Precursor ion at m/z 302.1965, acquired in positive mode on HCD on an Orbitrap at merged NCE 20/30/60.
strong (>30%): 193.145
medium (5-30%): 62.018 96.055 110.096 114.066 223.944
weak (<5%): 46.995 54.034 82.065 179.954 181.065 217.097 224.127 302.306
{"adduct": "[M+H]+", "neutral_mass": "301.1903", "formula": "C16H23N5O", "groups": "tertiary amine, pyridine, piperidine", "smiles": "Cc1cc(OCC2CCN(Cc3ncnn3C)CC2)ccn1"}
